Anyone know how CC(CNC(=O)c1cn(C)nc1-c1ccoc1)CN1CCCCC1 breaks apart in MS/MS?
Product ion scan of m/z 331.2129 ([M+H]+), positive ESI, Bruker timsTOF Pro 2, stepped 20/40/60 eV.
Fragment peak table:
Mz = np.array([175.0514,331.2138,246.1244,147.0563,119.0610,204.0781])
rel_int = np.array([100,80,41,27,4,3])
CCS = 180.0
